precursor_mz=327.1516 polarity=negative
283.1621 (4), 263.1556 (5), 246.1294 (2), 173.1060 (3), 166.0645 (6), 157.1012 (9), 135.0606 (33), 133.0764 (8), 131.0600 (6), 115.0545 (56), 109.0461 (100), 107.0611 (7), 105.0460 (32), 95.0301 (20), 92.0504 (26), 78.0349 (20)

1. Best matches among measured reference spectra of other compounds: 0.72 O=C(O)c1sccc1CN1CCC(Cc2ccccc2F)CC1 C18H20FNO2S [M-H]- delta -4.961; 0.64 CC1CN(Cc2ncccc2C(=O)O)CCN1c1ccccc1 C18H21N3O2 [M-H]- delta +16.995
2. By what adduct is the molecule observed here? [M-H]-
3. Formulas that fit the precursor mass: C19H21FN2O2 (+0.5 ppm), C21H25ClO (-1.6 ppm), C9H19F3N8O2 (+1.7 ppm), C18H26ClFO2 (-5.1 ppm); 40 CHNOPSFCl formulas within 10 ppm
4. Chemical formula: C19H21FN2O2
5. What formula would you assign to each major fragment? 135.0606 C9H8F-; 115.0545 C9H7-; 109.0461 C7H6F-
6. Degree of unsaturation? 10
7. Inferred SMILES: O=C(O)c1cccnc1CN1CCCCC1Cc1ccccc1F
8. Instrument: Bruker timsTOF Pro 2
9. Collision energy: 40 eV
10. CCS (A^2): 177.9
